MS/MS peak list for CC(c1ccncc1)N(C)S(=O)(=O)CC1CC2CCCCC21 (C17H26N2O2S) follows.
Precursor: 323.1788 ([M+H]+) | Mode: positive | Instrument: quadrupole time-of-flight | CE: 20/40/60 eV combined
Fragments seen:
strong (>30%): 323.179 135.092
medium (5-30%): 121.076 94.066 80.050
weak (<5%): 118.065 107.070 106.066
